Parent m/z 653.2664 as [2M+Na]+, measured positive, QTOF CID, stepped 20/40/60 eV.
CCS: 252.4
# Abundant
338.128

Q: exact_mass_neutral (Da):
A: 315.1383
Q: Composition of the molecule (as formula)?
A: C17H18FN3O2
